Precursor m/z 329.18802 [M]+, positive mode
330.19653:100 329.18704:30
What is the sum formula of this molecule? C22H23N3. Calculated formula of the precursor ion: C22H23N3+. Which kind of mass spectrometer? Orbitrap ID-X. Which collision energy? NCE 20%.
